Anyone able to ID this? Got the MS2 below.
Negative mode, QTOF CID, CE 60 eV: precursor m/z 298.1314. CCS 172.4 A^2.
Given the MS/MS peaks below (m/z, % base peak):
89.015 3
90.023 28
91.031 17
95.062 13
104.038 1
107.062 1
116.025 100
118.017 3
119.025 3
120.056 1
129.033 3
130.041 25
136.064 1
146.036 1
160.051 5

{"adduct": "[M-H]-", "formula": "C15H17N5O2", "smiles": "Cc1n[nH]c(C)c1C1COCCN1C(=O)c1c[nH]c(C#N)c1"}
